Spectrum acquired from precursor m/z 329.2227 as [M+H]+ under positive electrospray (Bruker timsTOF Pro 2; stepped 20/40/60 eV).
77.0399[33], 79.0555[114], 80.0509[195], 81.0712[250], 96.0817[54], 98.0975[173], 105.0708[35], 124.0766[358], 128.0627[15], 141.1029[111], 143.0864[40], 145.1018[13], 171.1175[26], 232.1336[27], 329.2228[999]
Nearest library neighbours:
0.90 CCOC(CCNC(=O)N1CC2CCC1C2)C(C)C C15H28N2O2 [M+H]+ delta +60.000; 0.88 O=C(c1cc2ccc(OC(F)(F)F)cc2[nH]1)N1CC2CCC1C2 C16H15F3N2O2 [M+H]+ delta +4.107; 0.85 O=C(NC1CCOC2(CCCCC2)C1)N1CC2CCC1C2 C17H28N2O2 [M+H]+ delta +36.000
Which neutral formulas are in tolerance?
C11H30FN6O2P (+0.7 ppm), C20H28N2O2 (+1.1 ppm), C10H29FN8OS (-4.5 ppm), C13H25FN8O (+5.8 ppm), C18H27F3N2 (+8.5 ppm); 20 CHNOPSFCl formulas within 10 ppm
Molecular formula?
C20H28N2O2
What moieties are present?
urea; benzene ring; piperidine; pyrrolidine
Any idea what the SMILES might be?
Cc1ccc(C2(CNC(=O)N3CC4CCC3C4)CCOCC2)cc1
